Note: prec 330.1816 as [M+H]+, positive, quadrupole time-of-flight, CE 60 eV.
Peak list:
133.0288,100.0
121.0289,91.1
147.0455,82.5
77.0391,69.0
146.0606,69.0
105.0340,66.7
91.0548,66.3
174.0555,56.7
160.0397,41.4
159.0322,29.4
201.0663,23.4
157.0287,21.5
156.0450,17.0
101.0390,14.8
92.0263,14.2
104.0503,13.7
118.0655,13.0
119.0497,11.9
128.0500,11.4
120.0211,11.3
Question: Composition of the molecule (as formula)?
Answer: C18H23N3O3
Question: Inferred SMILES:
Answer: COC1CCCN(C(=O)c2ccccc2Oc2cnn(C)c2)CC1
Question: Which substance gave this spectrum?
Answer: 4-methoxy-1-{2-[(1-methyl-1H-pyrazol-4-yl)oxy]benzoyl}azepane
